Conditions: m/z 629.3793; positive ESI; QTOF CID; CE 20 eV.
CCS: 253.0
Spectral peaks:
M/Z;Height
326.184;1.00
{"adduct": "[2M+Na]+", "formula": "C17H25N3O2", "fragments": "326.184 C17H25N3NaO2+"}
